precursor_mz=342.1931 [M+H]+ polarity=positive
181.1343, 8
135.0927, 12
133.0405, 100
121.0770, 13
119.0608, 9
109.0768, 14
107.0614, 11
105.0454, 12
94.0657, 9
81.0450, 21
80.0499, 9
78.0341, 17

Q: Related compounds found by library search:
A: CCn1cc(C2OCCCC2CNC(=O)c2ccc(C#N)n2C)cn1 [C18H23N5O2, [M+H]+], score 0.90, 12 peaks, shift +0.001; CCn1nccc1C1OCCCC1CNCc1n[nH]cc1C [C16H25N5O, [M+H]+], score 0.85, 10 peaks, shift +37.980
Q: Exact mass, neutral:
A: 341.1852
Q: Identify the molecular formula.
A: C18H23N5O2
Q: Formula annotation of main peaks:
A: 133.0405 C7H5N2O+; 81.0450 C4H5N2+; 78.0341 C5H4N+
Q: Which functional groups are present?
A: amide; nitrile; pyrazole
Q: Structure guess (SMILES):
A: c1cc(C2OCCCC2CNC(=O)c2ccc(C#N)n2C)n(CC)n1
Q: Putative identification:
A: 5-cyano-N-{[(2R,3S)-2-(1-ethyl-1H-pyrazol-5-yl)oxan-3-yl]methyl}-1-methyl-1H-pyrrole-2-carboxamide
Q: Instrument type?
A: Bruker timsTOF Pro 2
Q: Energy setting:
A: 60 eV
Q: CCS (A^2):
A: 185.5
